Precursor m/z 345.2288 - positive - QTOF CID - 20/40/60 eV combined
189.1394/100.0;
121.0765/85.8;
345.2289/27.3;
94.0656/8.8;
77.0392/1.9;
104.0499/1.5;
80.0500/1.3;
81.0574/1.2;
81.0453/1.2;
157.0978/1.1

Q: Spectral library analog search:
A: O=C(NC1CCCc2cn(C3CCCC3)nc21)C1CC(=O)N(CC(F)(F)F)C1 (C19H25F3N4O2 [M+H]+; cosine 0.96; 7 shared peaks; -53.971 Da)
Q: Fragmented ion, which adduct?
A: [M+H]+
Q: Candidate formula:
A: C19H28N4O2
Q: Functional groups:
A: amide; pyrrolidine; pyrazole
Q: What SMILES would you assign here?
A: CC(=O)N1CCC(C(=O)NC2CCCc3cn(C4CCCC4)nc32)C1
